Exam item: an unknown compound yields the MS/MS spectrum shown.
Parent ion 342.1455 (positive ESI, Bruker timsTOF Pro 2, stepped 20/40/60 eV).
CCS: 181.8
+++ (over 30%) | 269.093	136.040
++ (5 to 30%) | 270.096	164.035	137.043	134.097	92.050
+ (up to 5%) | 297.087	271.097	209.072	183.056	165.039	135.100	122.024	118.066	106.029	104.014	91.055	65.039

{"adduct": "[M+H]+", "formula": "C18H19N3O4", "smiles": "COC(=O)c1cccc(C(=O)NC(C(=O)N(C)C)c2ccccc2)n1"}
